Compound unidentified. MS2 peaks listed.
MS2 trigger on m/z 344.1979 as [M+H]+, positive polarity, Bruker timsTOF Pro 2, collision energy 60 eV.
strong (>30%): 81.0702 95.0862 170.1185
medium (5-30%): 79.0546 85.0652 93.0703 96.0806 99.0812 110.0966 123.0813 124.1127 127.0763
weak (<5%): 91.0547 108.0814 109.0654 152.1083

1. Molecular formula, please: C19H25N3O3
2. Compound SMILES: o1nc(-c2ccc(CC)cc2)nc1CN1CCCC(CC(=O)O)CC1
